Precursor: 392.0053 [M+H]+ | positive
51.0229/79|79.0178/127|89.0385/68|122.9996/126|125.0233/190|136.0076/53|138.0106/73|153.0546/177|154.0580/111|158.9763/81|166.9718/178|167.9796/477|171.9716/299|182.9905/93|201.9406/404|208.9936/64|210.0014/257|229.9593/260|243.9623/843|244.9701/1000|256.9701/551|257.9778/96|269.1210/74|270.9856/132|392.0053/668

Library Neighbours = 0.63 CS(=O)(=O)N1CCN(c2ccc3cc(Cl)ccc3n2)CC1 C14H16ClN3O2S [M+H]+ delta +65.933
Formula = C14H15Cl2N3O2S2
Smiles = CS(=O)(=O)N1CCN(c2nc(-c3ccc(Cl)cc3Cl)cs2)CC1
Instrument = Orbitrap ID-X, MSn scans merged into one pseudo-MS2
Collision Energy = NCE 20/40/45/60 merged
